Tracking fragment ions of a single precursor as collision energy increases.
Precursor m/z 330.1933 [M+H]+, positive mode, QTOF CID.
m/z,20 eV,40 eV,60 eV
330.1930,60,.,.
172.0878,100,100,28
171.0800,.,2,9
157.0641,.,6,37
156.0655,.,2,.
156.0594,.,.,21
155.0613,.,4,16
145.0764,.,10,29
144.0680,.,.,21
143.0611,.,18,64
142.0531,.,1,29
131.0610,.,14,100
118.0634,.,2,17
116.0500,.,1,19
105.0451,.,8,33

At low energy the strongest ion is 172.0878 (C10H10N3+), but at high energy 131.0610 (C8H7N2+) outgrows it.
Q: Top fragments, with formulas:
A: 172.0878 C10H10N3+; 155.0613 C10H7N2+; 145.0764 C9H9N2+; 143.0611 C9H7N2+; 142.0531 C9H6N2+; 131.0610 C8H7N2+; 116.0500 C8H6N+; 105.0451 C6H5N2+
Q: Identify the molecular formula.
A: C17H23N5O2
Q: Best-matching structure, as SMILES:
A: Cn1cc(CN2CCCC(O)(CC(N)=O)C2)c(-c2cccnc2)n1
